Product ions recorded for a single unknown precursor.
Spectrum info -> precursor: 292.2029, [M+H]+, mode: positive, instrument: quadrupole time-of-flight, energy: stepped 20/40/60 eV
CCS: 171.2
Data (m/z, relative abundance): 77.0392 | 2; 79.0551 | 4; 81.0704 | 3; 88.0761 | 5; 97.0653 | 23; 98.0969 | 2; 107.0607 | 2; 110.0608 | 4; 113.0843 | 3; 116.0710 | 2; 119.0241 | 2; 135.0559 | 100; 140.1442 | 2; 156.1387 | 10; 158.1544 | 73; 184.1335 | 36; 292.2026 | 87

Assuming [M+H]+, subtracting the adduct gives 292.2029 - 1.0073 = 291.1956 Da for the neutral.
The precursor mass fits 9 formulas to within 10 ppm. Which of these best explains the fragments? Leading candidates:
C13H26FN3O3 -0.7 ppm, 58%
C16H25N3O2 +3.3 ppm, 100%
C11H26ClN7 +6.2 ppm, 70%
C9H22FN9O +8.5 ppm, 60%
m/z 184.1335 cannot arise from C11H26ClN7, but from C16H25N3O2 it is readily C10H18NO2+.
C16H25N3O2 explains the most fragment signal, so it is taken as the formula (+3.3 ppm, 6 rings plus double bonds).
Candidate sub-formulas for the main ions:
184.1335 C10H18NO2+, loss of C6H8N2
158.1544 C9H20NO+, loss of C7H6N2O
156.1387 C9H18NO+, loss of C7H8N2O
135.0559 C7H7N2O+, loss of C9H19NO
97.0653 C6H9O+, loss of C10H17N3O
Here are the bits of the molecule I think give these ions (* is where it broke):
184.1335 *C(=O)N(CCC)CC1CCCCO1
158.1544 *N(CCC)CC1CCCCO1
156.1387 *N(CCC)CC1CCCCO1
135.0559 *C(=O)Nc1ccncc1C
Candidate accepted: CCCN(CC1CCCCO1)C(=O)Nc1ccncc1C, C16H25N3O2.
